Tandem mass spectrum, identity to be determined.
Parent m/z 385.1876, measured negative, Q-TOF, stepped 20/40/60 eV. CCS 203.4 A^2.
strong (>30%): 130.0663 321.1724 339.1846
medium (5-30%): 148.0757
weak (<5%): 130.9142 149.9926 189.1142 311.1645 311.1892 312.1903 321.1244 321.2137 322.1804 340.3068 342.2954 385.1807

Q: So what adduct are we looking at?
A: [M+HCOO]-
Q: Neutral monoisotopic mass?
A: 340.1899
Q: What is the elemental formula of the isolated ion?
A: C20H25N4O4-
Q: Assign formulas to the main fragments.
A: 339.1846 C19H23N4O2-; 321.1724 C19H21N4O-; 311.1892 C18H23N4O-; 148.0757 C9H10NO-; 130.0663 C9H8N-
Q: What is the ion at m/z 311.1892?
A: C18H23N4O-
Q: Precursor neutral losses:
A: CH2O2 (formic acid from the adduct) to 339.1846
Q: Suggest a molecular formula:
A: C19H24N4O2
Q: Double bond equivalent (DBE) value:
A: 10
Q: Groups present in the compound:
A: alcohol, urea, benzene ring, pyrazole
Q: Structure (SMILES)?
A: O=C(NCc1ccn(C2CCCC2)n1)NC1c2ccccc2CC1O
